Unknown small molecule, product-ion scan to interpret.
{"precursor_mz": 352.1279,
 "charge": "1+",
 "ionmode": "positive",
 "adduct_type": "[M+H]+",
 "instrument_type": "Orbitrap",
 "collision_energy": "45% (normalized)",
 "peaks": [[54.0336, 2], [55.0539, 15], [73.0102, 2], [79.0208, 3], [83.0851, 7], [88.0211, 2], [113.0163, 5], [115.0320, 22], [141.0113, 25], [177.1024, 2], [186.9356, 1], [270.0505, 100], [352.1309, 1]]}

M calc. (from [M+H]+): 352.1279 - 1.0073 = 351.1206 Da
Formula: C17H19F2N3OS, -3.0 ppm, RDBE 9 (one of 38 candidates at 5 ppm).
Fragment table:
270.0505 C11H10F2N3OS+, loss of C6H10
141.0113 C5H5N2OS+, loss of C12H15F2N
115.0320 C4H7N2S+, loss of C13H13F2NO
113.0163 C4H5N2S+, loss of C13H15F2NO
83.0851 C6H11+, loss of C11H9F2N3OS
55.0539 C4H7+, loss of C13H13F2N3OS
Everything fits Cc1nc(NC2CCCCC2)sc1C(=O)Nc1ccc(F)cc1F, a C17H19F2N3OS molecule.
